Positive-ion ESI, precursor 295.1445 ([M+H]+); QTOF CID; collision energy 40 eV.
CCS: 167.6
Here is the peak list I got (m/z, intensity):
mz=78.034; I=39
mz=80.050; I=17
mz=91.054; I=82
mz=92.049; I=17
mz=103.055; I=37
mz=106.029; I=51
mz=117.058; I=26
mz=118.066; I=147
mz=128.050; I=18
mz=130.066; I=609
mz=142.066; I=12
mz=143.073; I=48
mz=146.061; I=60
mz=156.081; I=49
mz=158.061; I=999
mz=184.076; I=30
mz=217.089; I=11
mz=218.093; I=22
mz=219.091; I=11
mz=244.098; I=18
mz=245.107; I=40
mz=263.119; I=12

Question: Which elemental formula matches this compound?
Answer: C18H18N2O2
Question: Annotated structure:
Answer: COCc1ccccc1NCc1ccc(-c2cccnc2)o1
